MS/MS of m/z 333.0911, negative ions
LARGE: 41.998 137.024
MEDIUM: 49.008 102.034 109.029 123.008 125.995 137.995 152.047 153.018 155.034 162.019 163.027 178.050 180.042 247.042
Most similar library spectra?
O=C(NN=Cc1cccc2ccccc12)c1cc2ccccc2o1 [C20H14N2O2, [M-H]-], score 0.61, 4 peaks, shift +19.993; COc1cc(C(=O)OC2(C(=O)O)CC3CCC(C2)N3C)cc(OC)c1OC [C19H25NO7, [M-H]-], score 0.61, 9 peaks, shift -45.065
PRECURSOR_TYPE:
[M-H]-
Formula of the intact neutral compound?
C16H18N2O4S
Identify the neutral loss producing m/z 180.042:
C7H9N2S
Diagnostic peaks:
41.998 = cyanate
Anyone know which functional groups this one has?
amide; methoxy; benzene ring; thiophene
Best-matching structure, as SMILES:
COc1cc(C(=O)NN=Cc2ccsc2C)cc(OC)c1OC
Instrument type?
Orbitrap ID-X
CE:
NCE 60%
